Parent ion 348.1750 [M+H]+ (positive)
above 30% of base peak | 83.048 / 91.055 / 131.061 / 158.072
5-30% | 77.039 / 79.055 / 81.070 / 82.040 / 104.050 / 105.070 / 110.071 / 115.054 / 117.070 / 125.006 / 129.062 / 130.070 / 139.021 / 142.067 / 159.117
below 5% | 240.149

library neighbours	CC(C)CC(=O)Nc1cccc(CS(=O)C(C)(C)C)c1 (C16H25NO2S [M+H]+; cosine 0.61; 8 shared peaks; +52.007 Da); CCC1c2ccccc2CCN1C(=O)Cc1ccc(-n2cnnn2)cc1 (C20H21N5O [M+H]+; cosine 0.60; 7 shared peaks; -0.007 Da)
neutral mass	347.1667
formula	C18H25N3O2S
precursor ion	C18H26N3O2S+
fragments	125.006 C6H5OS+, 117.070 C9H9+, 105.070 C8H9+, 91.055 C7H7+, 82.040 C3H4N3+
smiles	CC(C)n1nccc1NS(=O)(=O)c1ccc(C2CCCCC2)cc1
instrument	Bruker timsTOF Pro 2
collision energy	60 eV
ccs	191.2
